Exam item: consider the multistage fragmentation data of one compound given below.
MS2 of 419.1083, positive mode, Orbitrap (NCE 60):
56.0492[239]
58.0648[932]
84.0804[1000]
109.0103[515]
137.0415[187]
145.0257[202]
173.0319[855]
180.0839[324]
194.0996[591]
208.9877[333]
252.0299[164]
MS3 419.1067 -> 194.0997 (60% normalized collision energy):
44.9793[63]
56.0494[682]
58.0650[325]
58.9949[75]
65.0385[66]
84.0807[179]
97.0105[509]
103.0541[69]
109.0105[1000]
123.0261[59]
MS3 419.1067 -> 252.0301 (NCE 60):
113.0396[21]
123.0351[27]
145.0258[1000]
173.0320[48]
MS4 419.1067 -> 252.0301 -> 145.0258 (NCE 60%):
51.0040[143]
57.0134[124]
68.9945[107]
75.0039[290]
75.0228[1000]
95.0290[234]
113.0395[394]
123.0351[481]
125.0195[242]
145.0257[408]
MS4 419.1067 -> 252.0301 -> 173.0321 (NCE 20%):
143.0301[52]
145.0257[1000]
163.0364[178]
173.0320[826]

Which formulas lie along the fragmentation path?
C18H22F3N2O2S2+ -(C7H6F3NO2S)-> C11H16NS+
C18H22F3N2O2S2+ -(C9H13NS)-> C9H9F3NO2S+ -(C2H5NO2S)-> C7H4F3+
Q: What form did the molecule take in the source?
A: [M+H]+
Q: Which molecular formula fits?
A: C18H21F3N2O2S2
Q: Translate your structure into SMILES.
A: O=S(=O)(NCCN1CCC(c2cccs2)CC1)c1ccc(C(F)(F)F)cc1
